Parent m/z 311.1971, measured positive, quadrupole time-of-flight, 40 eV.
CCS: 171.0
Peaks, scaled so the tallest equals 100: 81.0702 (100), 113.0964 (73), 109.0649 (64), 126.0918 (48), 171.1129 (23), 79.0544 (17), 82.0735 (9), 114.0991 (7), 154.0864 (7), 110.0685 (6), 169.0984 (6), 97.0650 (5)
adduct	[M+H]+
formula	C16H26N2O4
smiles	COC1(C(=O)N2CC3COCCC3(C(N)=O)C2)CCCCC1
